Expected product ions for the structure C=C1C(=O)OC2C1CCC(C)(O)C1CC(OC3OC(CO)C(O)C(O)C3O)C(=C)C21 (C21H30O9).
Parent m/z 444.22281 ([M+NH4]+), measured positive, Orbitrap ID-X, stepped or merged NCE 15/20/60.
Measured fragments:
Product m/z,Int.
100.11196,9
128.06180,5
143.08530,15
155.08521,9
157.10092,5
159.11669,5
167.07051,5
168.09320,8
171.08050,13
183.11697,10
193.10103,7
201.12756,6
211.11209,26
229.12266,74
247.13309,10
265.14358,100
